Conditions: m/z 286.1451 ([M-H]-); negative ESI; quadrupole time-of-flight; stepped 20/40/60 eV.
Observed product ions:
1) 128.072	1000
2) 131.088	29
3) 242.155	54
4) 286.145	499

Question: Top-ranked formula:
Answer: C17H21NO3
Question: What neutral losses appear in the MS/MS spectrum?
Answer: CO2 (carbon dioxide) to 242.155
Question: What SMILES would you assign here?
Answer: C1CCC(C(=O)O)CN1C(=O)C1CCCc2ccccc21
